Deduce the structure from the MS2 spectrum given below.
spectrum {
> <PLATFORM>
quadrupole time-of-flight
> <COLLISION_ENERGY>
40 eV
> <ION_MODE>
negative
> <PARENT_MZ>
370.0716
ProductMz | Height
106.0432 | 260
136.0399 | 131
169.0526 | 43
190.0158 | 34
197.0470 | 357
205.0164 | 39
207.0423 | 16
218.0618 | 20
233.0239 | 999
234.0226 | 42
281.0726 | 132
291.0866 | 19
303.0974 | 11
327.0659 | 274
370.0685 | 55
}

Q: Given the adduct [M-H]-, what is the neutral mass? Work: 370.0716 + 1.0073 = 371.0789 Da.
Of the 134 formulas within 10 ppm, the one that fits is C17H14ClN5O3 (+1.0 ppm, RDBE 13).
How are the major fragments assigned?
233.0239 C10H6ClN4O-, loss of C7H7NO2
197.0470 C10H5N4O-, loss of C7H8ClNO2
190.0158 C9H5ClN3-, loss of C8H8N2O3
169.0526 C9H5N4-, loss of C8H8ClNO3
Spectrum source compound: Cc1nc(-c2ccc(NC(=O)c3cc([N+](=O)[O-])ccc3C)cc2Cl)n[nH]1, C17H14ClN5O3.
